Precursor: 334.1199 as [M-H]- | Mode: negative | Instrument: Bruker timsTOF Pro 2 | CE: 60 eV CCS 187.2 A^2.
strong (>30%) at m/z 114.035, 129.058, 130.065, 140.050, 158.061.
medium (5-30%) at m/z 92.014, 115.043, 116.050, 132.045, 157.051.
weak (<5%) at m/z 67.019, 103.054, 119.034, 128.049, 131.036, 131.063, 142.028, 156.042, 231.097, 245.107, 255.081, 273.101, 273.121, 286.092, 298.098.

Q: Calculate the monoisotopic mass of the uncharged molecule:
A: 335.1270
Q: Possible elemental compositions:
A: C10H19FN7O3P (+0.2 ppm), C19H17N3O3 (+0.6 ppm), C16H27Cl2NS (+9.1 ppm); 61 CHNOPSFCl formulas within 10 ppm
Q: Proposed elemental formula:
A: C19H17N3O3
Q: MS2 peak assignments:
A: 158.061 C10H8NO-, 140.050 C10H6N-, 130.065 C9H8N-
Q: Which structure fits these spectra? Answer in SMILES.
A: Cc1nc(-c2ccco2)ccc1C(=O)Nc1cccc(C(N)=O)c1C
